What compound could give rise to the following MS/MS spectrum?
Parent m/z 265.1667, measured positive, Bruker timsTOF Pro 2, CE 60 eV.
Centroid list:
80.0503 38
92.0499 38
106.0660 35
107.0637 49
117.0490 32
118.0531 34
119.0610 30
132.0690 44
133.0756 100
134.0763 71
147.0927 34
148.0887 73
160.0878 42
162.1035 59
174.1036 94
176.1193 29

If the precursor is [M+H]+, then M = 265.1667 - 1.0073 = 264.1594 Da.
Within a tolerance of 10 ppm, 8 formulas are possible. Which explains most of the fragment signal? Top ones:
C13H20N4O2 +3.0 ppm, 81%
C11H25N2O3P -3.2 ppm, 43%
C12H25ClN2O2 -3.9 ppm, 31%
Record: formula C13H20N4O2; mass accuracy +3.0 ppm; RDBE 6; chosen by fragment support.
Main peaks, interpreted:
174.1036 C10H12N3+, loss of C3H9NO2
162.1035 C9H12N3+, loss of C4H9NO2
160.0878 C9H10N3+, loss of C4H11NO2
148.0887 C8H10N3+, loss of C5H11NO2
133.0756 C8H9N2+, loss of C5H12N2O2
132.0690 C8H8N2+, loss of C5H13N2O2
92.0499 C6H6N+, loss of C7H15N3O2
Here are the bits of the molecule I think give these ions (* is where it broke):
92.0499 *c1ccc(*)c(C)n1
Structure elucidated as Cc1nc(N2CCOCC2)ccc1NC(=O)C(C)N; its formula is C13H20N4O2.
